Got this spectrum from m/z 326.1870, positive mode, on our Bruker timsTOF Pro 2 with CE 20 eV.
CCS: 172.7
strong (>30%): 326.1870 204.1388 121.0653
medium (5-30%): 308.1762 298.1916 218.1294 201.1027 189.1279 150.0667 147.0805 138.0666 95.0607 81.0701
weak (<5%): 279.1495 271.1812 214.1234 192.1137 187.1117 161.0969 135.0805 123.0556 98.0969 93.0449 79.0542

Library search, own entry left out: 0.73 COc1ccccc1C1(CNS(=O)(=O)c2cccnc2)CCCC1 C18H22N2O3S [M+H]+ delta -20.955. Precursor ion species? [M+H]+. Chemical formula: C19H23N3O2. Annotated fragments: 218.1294 C12H16N3O+, 204.1388 C13H18NO+, 189.1279 C13H17O+, 150.0667 C7H8N3O+, 147.0805 C10H11O+, 121.0653 C8H9O+, 95.0607 C5H7N2+, 81.0701 C6H9+. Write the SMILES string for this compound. COc1ccc(C2CCCCCN2C(=O)c2ccnc(C)n2)cc1.
